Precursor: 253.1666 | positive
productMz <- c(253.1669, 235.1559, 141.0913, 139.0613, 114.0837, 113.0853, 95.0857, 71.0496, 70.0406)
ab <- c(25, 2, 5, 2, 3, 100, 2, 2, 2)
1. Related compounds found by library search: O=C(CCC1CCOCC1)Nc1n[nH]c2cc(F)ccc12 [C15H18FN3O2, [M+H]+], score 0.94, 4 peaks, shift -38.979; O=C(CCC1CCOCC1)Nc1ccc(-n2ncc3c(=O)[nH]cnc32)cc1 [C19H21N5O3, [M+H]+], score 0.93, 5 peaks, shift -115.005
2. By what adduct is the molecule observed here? [M+H]+
3. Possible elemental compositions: C12H20N4O2 (+2.8 ppm), C11H25ClN2O2 (-4.5 ppm), C11H24O6 (+8.1 ppm); 6 CHNOPSFCl formulas within 10 ppm
4. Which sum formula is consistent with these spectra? C12H20N4O2
5. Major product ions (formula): 141.0913 C8H13O2+, 113.0853 C6H11NO+
6. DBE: 5
7. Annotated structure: CCC1OCCCC1C(=O)N(C)Cc1nnc[nH]1
8. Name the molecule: 2-ethyl-N-methyl-N-[(4H-1,2,4-triazol-3-yl)methyl]oxane-3-carboxamide
9. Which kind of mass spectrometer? Bruker timsTOF Pro 2
10. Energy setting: 20 eV
11. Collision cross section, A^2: 155.1
